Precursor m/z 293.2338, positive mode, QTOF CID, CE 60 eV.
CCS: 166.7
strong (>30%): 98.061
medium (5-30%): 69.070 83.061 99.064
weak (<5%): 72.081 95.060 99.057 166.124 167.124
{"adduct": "[M+H]+", "neutral_mass": "292.2263", "formula": "C16H28N4O", "precursor_ion": "C16H29N4O+", "fragments": "166.124 C10H16NO+, 98.061 C5H8NO+, 83.061 C4H7N2+, 72.081 C4H10N+, 69.070 C5H9+", "smiles": "Cc1cnn(CCC(=O)N(CCN(C)C)C2CCCC2)c1"}
